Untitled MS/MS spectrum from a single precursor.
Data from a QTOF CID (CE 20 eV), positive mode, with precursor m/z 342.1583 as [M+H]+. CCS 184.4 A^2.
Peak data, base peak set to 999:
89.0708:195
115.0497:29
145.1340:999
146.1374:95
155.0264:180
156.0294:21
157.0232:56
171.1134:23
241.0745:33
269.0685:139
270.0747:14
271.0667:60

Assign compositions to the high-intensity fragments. 155.0264 C8H8ClO+; 145.1340 C7H17N2O+; 89.0708 C3H9N2O+. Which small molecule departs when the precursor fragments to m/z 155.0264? C8H17N3O2. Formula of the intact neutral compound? C16H24ClN3O3. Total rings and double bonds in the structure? 6. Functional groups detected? amide, methoxy, urea, benzene ring, aryl chloride. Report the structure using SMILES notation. COc1cc(Cl)ccc1CNC(=O)NC(C)C(=O)NC(C)(C)C.
